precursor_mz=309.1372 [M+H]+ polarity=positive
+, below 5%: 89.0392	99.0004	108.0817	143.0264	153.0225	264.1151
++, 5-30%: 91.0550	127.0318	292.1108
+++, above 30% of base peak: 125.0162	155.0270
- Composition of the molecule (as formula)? C16H21ClN2O2
- Write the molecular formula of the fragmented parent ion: C16H22ClN2O2+
- Characteristic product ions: 125.0162 = chlorobenzyl; 91.0550 = benzyl/tropylium
- Elucidated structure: COc1ccc(Cl)cc1CN1CC2CCCC2(C(N)=O)C1
- Name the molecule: rac-(3aR,6aR)-2-[(5-chloro-2-methoxyphenyl)methyl]-octahydrocyclopenta[c]pyrrole-3a-carboxamide
- Which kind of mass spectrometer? Bruker timsTOF Pro 2
- Collision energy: 40 eV
- Collision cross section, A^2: 170.2
